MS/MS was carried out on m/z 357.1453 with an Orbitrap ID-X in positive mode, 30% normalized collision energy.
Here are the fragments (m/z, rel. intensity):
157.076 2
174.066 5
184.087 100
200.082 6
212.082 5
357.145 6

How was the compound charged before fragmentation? [M+H]+
From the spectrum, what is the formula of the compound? C20H16N6O
Give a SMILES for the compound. O=c1ccc(-c2ccncc2)nn1C1CN(c2cnc3ccccc3n2)C1
